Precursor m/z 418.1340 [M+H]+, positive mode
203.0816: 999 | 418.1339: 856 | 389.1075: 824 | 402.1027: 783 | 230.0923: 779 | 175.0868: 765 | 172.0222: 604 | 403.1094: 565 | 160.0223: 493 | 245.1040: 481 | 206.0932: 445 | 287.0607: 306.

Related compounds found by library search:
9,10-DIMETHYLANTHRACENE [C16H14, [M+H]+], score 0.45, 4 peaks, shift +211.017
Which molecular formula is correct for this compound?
C22H19N5O2S
Annotate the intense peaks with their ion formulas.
403.1094 C21H17N5O2S+; 402.1027 C21H16N5O2S+; 389.1075 C21H17N4O2S+; 206.0932 C10H12N3O2+; 203.0816 C11H11N2O2+; 175.0868 C10H11N2O+; 172.0222 C10H6NS+
Identify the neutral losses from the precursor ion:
CH3 (a methyl radical) to 403.1094
Annotated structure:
Cc1noc2nc(C(C)C)cc(C(=O)Nc3ncc(Cc4ccc(C#N)cc4)s3)c12
Instrument:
Bruker timsTOF Pro 2
Which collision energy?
40 eV
Collision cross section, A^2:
213.5
